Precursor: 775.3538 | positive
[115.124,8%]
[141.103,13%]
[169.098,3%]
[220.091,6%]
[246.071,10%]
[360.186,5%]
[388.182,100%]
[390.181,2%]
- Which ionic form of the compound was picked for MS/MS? [2M+H]+
- Anyone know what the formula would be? C19H25N5O2S
- Parent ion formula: C38H51N10O4S2+
- What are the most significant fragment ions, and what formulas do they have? 360.186 C18H26N5OS+; 246.071 C12H12N3OS+; 220.091 C11H14N3S+; 141.103 C7H13N2O+; 115.124 C6H15N2+
- Give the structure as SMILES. CC(C)C1C(=O)NCCN1C(=O)Nc1nnc(C(C)(C)c2ccccc2)s1
- MS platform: Bruker timsTOF Pro 2
- CE: 20/40/60 eV combined
- Collision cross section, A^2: 278.8
